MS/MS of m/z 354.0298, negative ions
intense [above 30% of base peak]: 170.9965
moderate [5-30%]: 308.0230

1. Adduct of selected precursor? [M+HCOO]-
2. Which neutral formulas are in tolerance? C13H9ClFN3O3 (-0.2 ppm), C10H13Cl2F4NO (+1.8 ppm), C8H12ClF4N3OS (-3.2 ppm), C7H10ClFN7O2P (+3.2 ppm); 33 CHNOPSFCl formulas within 5 ppm
3. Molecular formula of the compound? C13H9ClFN3O3
4. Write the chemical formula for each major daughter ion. 308.0230 C13H8ClFN3O3-, 170.9965 C6H4ClN2O2-
5. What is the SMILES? O=C(Nc1ccc(F)cc1)Nc1ccc(Cl)c([N+](=O)[O-])c1
6. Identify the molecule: DTHIB
7. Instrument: Orbitrap ID-X
8. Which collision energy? NCE 20%
